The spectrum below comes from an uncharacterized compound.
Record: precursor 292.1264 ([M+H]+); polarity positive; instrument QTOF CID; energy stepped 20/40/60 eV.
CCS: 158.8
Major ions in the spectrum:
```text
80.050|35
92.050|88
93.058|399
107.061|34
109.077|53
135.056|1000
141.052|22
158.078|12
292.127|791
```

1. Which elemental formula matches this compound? C15H15F2N3O
2. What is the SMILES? O=C(NCCc1cccc(F)c1F)NCc1cccnc1
3. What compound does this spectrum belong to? 3-[2-(2,3-difluorophenyl)ethyl]-1-[(pyridin-3-yl)methyl]urea
